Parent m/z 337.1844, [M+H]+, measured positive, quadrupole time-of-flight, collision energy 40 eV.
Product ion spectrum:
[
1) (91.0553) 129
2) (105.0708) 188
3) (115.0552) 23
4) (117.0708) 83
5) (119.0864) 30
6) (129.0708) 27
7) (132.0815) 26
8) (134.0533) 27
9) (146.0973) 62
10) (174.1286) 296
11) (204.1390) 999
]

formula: C17H22F2N4O
smiles: CC1COC(c2ccccc2)C(C)N1Cc1ncnn1CC(F)F
